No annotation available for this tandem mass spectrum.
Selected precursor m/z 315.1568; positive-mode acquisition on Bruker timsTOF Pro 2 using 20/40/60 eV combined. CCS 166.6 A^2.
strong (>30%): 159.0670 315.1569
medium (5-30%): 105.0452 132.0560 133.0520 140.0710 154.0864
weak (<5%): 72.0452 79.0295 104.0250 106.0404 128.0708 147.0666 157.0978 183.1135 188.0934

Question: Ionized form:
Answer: [M+H]+
Question: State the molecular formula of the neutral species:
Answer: C15H18N6O2
Question: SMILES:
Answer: CN(C)C(=O)C1CC(=O)N(C2CN(c3nccnc3C#N)C2)C1
Question: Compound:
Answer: 1-[1-(3-cyanopyrazin-2-yl)azetidin-3-yl]-N,N-dimethyl-5-oxopyrrolidine-3-carboxamide
